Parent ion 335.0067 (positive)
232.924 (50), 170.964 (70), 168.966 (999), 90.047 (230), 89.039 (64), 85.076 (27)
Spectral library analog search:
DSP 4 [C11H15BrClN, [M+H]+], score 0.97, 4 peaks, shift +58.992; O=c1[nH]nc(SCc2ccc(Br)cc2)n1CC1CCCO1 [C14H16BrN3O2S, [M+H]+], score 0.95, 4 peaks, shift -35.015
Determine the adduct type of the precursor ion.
[M+H]+
Deduce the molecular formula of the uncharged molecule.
C11H15BrN2O3S
Groups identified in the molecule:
amide, sulfonamide, benzene ring, aryl bromide
Annotation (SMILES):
c1(C)cc(Br)cc(S(=O)(=O)N(CC)CC(N)=O)c1
MS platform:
Bruker timsTOF Pro 2
Energy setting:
40 eV
CCS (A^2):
164.4
